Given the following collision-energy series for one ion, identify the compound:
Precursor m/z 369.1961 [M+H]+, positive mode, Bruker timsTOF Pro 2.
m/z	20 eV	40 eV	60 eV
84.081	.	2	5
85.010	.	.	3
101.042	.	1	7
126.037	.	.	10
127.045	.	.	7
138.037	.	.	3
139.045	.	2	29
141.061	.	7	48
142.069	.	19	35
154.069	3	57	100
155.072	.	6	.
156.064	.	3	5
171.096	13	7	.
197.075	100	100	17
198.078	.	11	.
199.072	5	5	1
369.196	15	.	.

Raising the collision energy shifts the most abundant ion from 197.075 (C9H13N2OS+) to 154.069 (C8H12NS+).
{"fragments": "197.075 C9H13N2OS+; 171.096 C8H15N2S+; 154.069 C8H12NS+; 142.069 C7H12NS+; 141.061 C7H11NS+; 139.045 C7H9NS+; 126.037 C6H8NS+", "formula": "C17H28N4O3S", "smiles": "c1(CC)nc(CCNC(=O)NC2CCN(C(=O)OCC)CC2)sc1C"}
